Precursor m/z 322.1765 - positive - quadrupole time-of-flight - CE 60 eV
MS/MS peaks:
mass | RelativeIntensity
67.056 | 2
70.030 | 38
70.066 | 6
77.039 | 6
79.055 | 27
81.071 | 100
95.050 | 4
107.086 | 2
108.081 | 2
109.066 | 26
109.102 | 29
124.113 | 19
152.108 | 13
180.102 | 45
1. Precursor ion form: [M+H]+
2. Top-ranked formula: C16H23N3O4
3. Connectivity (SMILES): CC(C(=O)NC1CCCNC1=O)N1C(=O)C2CCCCC2C1=O
